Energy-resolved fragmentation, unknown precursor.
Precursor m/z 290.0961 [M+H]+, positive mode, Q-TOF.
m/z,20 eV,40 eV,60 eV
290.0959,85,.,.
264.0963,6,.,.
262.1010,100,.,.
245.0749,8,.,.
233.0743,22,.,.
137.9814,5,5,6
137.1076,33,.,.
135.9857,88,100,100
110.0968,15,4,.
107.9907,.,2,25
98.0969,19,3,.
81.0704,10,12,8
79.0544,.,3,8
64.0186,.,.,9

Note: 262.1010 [C13H16N3OS+] is the top peak at low CE, replaced by 135.9857 [C6H2NOS+] once the energy is high.
FRAGMENTS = 262.1010 C13H16N3OS+, 233.0743 C12H13N2OS+, 137.1076 C8H13N2+, 135.9857 C6H2NOS+, 110.0968 C7H12N+, 107.9907 C5H2NS+, 98.0969 C6H12N+, 81.0704 C6H9+
FORMULA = C14H15N3O2S
SMILES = N#Cc1csc(C(=O)N2CC(=O)NC3CCCCC32)c1
